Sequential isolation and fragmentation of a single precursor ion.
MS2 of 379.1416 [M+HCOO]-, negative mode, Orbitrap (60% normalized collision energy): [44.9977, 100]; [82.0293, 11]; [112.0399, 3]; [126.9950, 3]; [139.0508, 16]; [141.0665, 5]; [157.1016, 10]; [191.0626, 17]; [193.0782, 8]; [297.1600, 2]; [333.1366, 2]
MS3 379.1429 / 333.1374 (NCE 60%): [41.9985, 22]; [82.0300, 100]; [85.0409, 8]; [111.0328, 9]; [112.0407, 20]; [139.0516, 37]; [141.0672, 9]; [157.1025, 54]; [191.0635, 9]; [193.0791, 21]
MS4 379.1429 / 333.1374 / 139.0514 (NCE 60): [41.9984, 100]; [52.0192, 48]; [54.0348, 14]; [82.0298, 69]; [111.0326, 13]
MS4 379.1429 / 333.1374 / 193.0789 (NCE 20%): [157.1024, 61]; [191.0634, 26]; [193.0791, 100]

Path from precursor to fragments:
C19H24ClN2O4-, minus CH2O2 gives C18H22ClN2O2-, minus C12H15Cl gives C6H7N2O2-
C19H24ClN2O4-, minus CH2O2 gives C18H22ClN2O2-, minus C6H8N2O2 gives C12H14Cl-
1. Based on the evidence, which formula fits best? C18H23ClN2O2
2. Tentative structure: O=C1CCC(C(=O)NCC2(c3ccc(Cl)cc3)CCCCC2)N1
